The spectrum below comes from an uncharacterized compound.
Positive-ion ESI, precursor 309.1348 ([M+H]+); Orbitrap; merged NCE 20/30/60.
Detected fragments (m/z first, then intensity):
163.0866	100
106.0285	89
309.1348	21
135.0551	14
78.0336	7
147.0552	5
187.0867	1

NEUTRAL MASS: 308.1273
FRAGMENTS: 163.0866 C9H11N2O+, 135.0551 C7H7N2O+, 106.0285 C6H4NO+
FORMULA: C17H16N4O2
RDBE: 12
SMILES: O=C(NCCCn1cnc2ccccc2c1=O)c1ccncc1
